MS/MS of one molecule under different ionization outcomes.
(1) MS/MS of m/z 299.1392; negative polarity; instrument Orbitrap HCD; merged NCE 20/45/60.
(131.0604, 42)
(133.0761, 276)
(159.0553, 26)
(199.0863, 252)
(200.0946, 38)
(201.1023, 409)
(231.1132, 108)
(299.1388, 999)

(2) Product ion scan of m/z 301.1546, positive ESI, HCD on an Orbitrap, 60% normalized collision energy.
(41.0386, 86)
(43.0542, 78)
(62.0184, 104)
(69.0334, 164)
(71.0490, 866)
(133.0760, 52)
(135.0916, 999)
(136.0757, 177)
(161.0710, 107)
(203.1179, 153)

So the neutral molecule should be 300.1465 from 299.1392 as [M-H]-, 300.1473 from 301.1546 as [M+H]+.
{"formula": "C17H20N2O3", "fragments": "from the [M+H]+ precursor, 203.1179 C12H15N2O+, 161.0710 C9H9N2O+, 135.0916 C8H11N2+, 71.0490 C4H7O+, 69.0334 C4H5O+", "smiles": "O=C(Nc1ccc2c(c1)N(C(=O)C1CCCO1)CC2)C1CC1"}
